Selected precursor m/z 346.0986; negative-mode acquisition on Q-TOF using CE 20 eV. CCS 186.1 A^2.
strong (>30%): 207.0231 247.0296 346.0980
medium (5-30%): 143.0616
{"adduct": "[M-H]-", "neutral_mass": "347.1052", "formula": "C15H17N5O3S", "fragments": "207.0231 C9H7N2O2S-; 143.0616 C9H7N2-", "smiles": "O=S(=O)(Nc1noc(C(C)(C)C)n1)c1cnn(-c2ccccc2)c1"}
